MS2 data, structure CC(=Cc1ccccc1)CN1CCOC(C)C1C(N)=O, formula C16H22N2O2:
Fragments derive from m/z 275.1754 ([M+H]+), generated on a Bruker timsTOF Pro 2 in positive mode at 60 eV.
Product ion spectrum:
tall, >30% at m/z 91.055.
medium, 5-30% at m/z 116.063	115.055	131.086	129.070	128.063.
short, <5% at m/z 103.055	127.055.
CCS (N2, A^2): 168.0
